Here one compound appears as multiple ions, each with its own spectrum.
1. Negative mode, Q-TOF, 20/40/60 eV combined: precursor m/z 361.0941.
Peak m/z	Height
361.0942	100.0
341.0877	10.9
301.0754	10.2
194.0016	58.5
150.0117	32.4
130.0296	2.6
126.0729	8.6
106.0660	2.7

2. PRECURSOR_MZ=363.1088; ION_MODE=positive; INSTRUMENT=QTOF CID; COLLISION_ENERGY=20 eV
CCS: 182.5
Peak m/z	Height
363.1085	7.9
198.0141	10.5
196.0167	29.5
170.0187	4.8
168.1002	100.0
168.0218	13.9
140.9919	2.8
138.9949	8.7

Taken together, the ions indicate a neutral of 362.1014 from 361.0941 as [M-H]-; 362.1015 from 363.1088 as [M+H]+.
1. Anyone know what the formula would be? C16H18ClF3N2O2
2. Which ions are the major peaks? from the [M-H]- precursor, 341.0877 C16H16ClF2N2O2-; 301.0754 C16H14ClN2O2-; 194.0016 C9H5ClNO2-; 150.0117 C8H5ClN-; 126.0729 C7H9FN-
3. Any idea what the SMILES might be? CC1(C)C(C(F)(F)F)CCN1C(=O)CNC(=O)c1cccc(Cl)c1
